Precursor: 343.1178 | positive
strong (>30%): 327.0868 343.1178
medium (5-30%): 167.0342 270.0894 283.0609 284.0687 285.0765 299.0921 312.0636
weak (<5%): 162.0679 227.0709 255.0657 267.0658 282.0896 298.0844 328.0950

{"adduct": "[M+H]+", "formula": "C19H18O6", "groups": "methoxy; benzene ring", "smiles": "COc1cc(OC)c2c(=O)cc(-c3ccc(OC)c(OC)c3)oc2c1", "name": "5,7,3',4'-Tetramethoxyflavone", "instrument": "Orbitrap ID-X", "collision_energy": "stepped or merged NCE 20/45/60"}
